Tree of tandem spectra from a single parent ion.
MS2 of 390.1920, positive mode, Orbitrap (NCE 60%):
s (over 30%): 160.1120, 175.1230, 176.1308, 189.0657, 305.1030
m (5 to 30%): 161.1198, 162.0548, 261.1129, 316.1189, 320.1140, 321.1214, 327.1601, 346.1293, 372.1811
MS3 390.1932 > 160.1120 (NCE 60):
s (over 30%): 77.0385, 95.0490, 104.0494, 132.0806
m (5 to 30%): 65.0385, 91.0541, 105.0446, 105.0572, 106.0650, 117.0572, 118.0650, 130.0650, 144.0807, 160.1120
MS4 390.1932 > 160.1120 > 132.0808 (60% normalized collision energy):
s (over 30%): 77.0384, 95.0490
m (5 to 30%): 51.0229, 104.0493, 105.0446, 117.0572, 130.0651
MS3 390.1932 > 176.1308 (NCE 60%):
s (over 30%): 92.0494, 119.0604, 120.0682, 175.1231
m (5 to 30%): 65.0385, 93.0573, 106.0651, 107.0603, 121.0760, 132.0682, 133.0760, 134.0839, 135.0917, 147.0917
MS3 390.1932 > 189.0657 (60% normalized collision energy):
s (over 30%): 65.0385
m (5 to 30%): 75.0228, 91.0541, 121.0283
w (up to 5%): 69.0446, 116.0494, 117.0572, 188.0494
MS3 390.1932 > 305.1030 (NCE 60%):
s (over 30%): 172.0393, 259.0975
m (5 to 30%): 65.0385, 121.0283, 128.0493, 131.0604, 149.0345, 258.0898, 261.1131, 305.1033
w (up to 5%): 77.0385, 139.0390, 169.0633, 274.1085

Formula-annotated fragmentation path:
C22H24N5O2+ -(C11H10N4O2)-> C11H14N+ -(C2H4)-> C9H10N+
C22H24N5O2+ -(C11H8N3O2)-> C11H16N2+
C22H24N5O2+ -(C5H11N)-> C17H13N4O2+
What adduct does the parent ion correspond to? [M+H]+
Formula: C22H23N5O2
Structure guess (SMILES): O=C(O)c1cccc(Nc2ccnc(Nc3ccc(N4CCCCC4)cc3)n2)c1
